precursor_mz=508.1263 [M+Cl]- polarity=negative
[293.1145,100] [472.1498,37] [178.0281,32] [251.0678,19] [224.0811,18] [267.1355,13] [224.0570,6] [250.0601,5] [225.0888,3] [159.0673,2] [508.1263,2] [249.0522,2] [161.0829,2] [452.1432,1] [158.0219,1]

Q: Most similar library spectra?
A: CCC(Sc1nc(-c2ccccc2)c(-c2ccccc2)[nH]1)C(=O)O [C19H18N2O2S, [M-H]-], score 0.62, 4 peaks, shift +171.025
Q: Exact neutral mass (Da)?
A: 473.1587
Q: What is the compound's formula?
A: C22H19F4N7O
Q: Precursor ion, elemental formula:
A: C22H19ClF4N7O-
Q: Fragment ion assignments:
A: 472.1498 C22H18F4N7O-; 267.1355 C14H15N6-
Q: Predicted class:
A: Pyrazoles
Q: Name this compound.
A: AD80
Q: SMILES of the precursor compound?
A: CC(C)n1nc(-c2ccc(NC(=O)Nc3cc(C(F)(F)F)ccc3F)cc2)c2c(N)ncnc21
Q: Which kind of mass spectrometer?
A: Orbitrap ID-X
Q: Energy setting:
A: merged NCE 15/20/60
